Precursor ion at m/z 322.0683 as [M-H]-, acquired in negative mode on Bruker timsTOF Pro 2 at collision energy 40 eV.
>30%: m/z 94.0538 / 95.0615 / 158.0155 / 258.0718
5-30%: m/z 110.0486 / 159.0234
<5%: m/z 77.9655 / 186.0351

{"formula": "C11H15F2N3O4S", "groups": "carboxylic acid; sulfonamide; piperidine; pyrazole", "name": "1-[(3,5-dimethyl-1H-pyrazol-4-yl)sulfonyl]-3,3-difluoropiperidine-4-carboxylic acid", "smiles": "Cc1n[nH]c(C)c1S(=O)(=O)N1CCC(C(=O)O)C(F)(F)C1"}
